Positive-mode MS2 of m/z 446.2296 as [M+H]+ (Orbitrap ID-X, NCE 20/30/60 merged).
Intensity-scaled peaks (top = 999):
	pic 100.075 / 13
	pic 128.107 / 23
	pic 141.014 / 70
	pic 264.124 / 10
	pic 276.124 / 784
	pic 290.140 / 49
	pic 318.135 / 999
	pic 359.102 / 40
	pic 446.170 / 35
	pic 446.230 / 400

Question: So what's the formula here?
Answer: C24H27N7O2
Question: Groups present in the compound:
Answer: amide; benzene ring; piperidine; pyrazole
Question: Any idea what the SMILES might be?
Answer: Cc1ccc(C)c(-c2cc3c4nnc(CCC(=O)N5CCC(C(N)=O)CC5)n4ccn3n2)c1
